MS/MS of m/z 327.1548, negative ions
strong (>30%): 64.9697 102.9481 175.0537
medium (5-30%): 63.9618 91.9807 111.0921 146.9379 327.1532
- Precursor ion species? [M-H]-
- Top-ranked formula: C16H25FN2O2S
- Annotate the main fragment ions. 111.0921 C6H11N2-, 91.9807 CH2NO2S-, 64.9697 HO2S-, 63.9618 O2S-
- Which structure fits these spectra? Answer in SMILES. CC(C)N1CCC(CNS(=O)(=O)Cc2ccc(F)cc2)CC1
- Instrument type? Orbitrap ID-X
- CE: NCE 45
